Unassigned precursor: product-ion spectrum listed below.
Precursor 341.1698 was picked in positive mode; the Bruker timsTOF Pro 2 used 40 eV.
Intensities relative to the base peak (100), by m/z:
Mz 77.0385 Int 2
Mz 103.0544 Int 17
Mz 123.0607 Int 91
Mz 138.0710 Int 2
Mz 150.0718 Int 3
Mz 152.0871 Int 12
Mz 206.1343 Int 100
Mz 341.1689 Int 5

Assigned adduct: [M+H]+. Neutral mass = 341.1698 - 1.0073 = 340.1625 Da.
10 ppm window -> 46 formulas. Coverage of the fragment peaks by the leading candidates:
C15H19F3N6 +0.6 ppm, 100%
C17H25FN2O2S +1.3 ppm, 100%
C12H20N8O4 +5.2 ppm, 99%
C17H22F2N2O3 +7.9 ppm, 100%
Fragments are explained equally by C17H25FN2O2S and C15H19F3N6; identified formula C17H25FN2O2S (+1.3 ppm, RDBE 6).
So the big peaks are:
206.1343 C13H17FN+, loss of C4H9NO2S
152.0871 C9H11FN+, loss of C8H15NO2S
123.0607 C8H8F+, loss of C9H18N2O2S
103.0544 C8H7+, loss of C9H19FN2O2S
These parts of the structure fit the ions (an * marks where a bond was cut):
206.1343 *C1CCN(CCc2ccccc2F)CC1
123.0607 *CCc1ccccc1F
103.0544 *CCc1ccccc1*
It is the C17H25FN2O2S compound drawn as c1cccc(F)c1CCN1CCC(N2CCS(=O)(=O)CC2)CC1.
